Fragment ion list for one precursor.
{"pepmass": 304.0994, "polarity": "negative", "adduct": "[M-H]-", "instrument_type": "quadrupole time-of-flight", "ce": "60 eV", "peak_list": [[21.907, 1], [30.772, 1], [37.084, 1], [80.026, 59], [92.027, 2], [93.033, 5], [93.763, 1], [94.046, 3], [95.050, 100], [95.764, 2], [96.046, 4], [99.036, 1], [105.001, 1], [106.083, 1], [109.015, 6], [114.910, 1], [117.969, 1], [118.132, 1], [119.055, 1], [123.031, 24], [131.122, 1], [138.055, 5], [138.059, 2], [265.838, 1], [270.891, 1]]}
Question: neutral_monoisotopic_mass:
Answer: 305.1063
Question: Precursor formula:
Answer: C16H15FNO4-
Question: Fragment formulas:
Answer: 138.055 C7H8NO2-, 123.031 C6H5NO2-, 109.015 C5H3NO2-, 95.050 C6H7O-, 93.033 C6H5O-, 80.026 C5H4O-
Question: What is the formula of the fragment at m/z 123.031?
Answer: C6H5NO2-
Question: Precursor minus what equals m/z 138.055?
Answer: C9H7FO2
Question: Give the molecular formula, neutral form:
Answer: C16H16FNO4
Question: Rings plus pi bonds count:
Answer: 9
Question: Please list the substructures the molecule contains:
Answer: carboxylic acid; amide; benzene ring; furan; aryl fluoride
Question: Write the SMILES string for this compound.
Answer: CCc1occc1C(=O)NCC(C(=O)O)c1ccc(F)cc1
